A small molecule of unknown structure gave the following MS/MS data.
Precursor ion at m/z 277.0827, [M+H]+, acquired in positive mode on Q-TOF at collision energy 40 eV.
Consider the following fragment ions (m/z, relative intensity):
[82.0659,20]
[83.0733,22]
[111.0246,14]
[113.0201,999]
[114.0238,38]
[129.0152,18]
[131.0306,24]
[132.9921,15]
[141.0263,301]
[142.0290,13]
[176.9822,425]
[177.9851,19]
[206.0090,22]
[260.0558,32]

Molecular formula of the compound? C11H14F2N2O2S
Structure, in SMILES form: NC1CCCN(S(=O)(=O)c2ccc(F)c(F)c2)C1
Best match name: 1-(3,4-difluorobenzenesulfonyl)piperidin-3-amine
